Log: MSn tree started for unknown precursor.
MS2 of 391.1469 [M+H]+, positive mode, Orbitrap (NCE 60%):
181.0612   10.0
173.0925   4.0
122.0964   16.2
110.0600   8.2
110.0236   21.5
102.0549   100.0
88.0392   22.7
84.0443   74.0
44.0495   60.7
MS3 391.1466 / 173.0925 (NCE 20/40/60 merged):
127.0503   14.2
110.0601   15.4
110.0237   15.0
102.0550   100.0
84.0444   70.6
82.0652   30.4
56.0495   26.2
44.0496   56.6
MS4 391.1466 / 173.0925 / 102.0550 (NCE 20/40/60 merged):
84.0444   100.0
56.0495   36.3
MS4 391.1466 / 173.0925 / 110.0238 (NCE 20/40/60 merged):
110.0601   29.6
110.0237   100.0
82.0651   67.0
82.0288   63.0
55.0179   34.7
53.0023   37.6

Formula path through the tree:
C14H23N4O9+, minus C7H10N2O6 gives C7H13N2O3+, minus C3H5NO gives C4H8NO2+
C14H23N4O9+, minus C7H10N2O6 gives C7H13N2O3+, minus C2H9NO gives C5H4NO2+
{"formula": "C14H22N4O9", "name": "Epitalon", "smiles": "CC(N)C(=O)NC(CCC(=O)O)C(=O)NC(CC(=O)O)C(=O)NCC(=O)O"}
